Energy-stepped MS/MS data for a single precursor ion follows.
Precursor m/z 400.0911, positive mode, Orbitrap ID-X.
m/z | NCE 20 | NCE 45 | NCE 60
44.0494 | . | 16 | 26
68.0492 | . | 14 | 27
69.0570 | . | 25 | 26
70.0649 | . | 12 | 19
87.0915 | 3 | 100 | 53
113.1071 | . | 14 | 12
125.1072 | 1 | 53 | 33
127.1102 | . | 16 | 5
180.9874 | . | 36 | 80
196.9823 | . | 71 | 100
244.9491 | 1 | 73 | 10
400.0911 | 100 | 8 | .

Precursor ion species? [M+H]+. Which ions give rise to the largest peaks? 244.9491 C9H6ClO2S2+, 180.9874 C9H6ClS+, 127.1102 C6H13N3+, 125.1072 C7H13N2+, 113.1071 C6H13N2+, 87.0915 C4H11N2+, 70.0649 C4H8N+, 69.0570 C4H7N+. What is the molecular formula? C17H22ClN3O2S2. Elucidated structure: Cc1sc2ccc(Cl)cc2c1S(=O)(=O)N1CCC(N2CCNCC2)C1.
